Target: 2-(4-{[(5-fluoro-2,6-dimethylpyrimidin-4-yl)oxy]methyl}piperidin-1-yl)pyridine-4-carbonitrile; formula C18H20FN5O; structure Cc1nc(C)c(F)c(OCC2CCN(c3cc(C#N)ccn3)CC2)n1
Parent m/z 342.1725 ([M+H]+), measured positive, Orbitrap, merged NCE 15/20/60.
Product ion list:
mz[69.0695]=5.2 C5H9+; mz[81.0694]=2.7 C6H9+; mz[132.0551]=17.8 C7H6N3+;
mz[146.0708]=5.7 C8H8N3+; mz[158.0708]=2.1 C9H8N3+; mz[172.0866]=4.1 C10H10N3+;
mz[200.1181]=100.0 C12H14N3+
